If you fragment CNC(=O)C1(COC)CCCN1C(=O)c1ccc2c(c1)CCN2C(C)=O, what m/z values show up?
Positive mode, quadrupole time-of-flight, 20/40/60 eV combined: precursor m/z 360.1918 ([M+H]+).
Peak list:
|m/z|I|annotation|
|---|---|---|
|118.065|0.23|C8H8N+|
|146.061|1.00|C9H8NO+|
|188.071|0.95|C11H10NO2+|
|189.069|0.02||
|301.156|0.15|C17H21N2O3+|
|328.170|0.03|C18H22N3O3+|
|329.151|0.08|C18H21N2O4+|
|330.149|0.02|C17H20N3O4+|
CCS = 189.3
